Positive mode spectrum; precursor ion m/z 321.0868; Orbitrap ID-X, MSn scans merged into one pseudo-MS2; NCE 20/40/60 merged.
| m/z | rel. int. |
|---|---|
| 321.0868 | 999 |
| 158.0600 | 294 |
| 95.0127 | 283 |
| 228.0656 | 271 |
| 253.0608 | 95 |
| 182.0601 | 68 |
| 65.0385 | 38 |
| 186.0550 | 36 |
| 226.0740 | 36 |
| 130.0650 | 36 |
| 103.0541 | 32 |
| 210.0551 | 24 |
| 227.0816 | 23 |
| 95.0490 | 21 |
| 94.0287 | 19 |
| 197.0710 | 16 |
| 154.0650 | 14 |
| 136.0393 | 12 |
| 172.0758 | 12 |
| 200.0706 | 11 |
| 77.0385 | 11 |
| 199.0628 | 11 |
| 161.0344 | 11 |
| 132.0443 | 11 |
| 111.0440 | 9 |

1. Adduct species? [M+H]+
2. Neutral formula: C18H12N2O4
3. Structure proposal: O=C(Nc1ccc(-c2nc3ccccc3o2)c(O)c1)c1ccco1
